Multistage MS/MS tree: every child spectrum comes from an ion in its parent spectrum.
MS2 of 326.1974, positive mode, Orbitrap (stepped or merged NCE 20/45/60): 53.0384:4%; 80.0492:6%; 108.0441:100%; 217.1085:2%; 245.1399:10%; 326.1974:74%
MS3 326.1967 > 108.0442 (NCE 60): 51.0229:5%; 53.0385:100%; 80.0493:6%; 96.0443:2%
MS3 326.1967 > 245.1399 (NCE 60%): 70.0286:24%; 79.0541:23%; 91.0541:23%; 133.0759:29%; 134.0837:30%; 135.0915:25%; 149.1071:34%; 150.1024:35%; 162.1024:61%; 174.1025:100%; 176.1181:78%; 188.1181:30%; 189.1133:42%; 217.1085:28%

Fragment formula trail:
C18H24N5O+ -(C12H18N4)-> C6H6NO+
C18H24N5O+ -(C5H7N)-> C13H17N4O+
{"adduct": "[M+H]+", "formula": "C18H23N5O", "smiles": "Cn1cccc1C(=O)N1CCN(c2cc3c(nn2)CCCC3)CC1"}
